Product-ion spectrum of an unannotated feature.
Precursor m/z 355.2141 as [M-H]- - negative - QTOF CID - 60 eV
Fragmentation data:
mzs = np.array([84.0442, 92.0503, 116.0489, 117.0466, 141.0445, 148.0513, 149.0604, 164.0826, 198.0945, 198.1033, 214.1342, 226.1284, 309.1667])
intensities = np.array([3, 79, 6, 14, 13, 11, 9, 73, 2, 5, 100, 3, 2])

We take [M-H]-, so the intact neutral weighs 355.2141 + 1.0073 = 356.2214 Da.
33 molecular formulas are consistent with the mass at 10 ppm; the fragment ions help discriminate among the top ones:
C20H28N4O2 +0.4 ppm, 99%
C18H33N2O3P -4.2 ppm, 98%
C16H24N10 +8.0 ppm, 95%
Tied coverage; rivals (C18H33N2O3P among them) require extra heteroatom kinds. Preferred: C20H28N4O2, +0.4 ppm, RDBE 9.
Peak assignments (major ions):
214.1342 C13H16N3-, loss of C7H11NO2
164.0826 C8H10N3O-, loss of C12H17NO
141.0445 C9H5N2-, loss of C11H22N2O2
117.0466 C7H5N2-, loss of C13H22N2O2
92.0503 C6H6N-, loss of C14H21N3O2
Match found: C20H28N4O2 / CC(C)(C)c1cc(NC(=O)CN2CCCC2CO)n(-c2ccccc2)n1
